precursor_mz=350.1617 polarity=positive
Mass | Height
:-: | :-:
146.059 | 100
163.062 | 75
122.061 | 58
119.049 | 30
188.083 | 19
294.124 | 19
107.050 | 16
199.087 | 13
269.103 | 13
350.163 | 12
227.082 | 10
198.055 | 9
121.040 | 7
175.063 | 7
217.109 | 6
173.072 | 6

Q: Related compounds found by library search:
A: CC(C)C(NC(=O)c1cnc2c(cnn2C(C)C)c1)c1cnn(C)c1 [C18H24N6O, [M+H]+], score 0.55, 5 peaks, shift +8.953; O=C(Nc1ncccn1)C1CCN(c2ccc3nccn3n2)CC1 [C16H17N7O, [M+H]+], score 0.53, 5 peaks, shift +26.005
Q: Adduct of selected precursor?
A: [M+H]+
Q: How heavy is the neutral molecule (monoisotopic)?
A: 349.1539
Q: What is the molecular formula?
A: C19H19N5O2
Q: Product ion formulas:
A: 199.087 C12H11N2O+; 146.059 C9H8NO+; 122.061 C7H8NO+; 119.049 C8H7O+; 107.050 C7H7O+
Q: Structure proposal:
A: O=C(NCc1ccccc1OCC1CC1)c1ccnc(-n2cncn2)c1
Q: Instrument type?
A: Bruker timsTOF Pro 2
Q: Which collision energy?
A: 40 eV
Q: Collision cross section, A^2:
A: 197.9
